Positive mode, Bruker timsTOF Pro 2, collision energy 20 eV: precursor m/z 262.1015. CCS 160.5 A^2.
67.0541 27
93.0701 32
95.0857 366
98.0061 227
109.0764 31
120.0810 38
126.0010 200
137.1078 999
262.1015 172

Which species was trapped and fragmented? [M+H]+
What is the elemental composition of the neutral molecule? C13H15N3OS
Elemental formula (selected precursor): C13H16N3OS+
In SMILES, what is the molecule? c1nc(Cc2nc(C3CCCC4CC43)no2)cs1
